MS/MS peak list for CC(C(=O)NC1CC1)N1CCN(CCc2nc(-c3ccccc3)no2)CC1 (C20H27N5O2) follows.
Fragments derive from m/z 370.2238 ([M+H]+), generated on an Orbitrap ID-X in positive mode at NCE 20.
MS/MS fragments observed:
+++ 30-100%: 210.1601. ++ 5-30%: 198.1600 285.1714 370.2232. + 0-5%: 98.0840 113.1072.
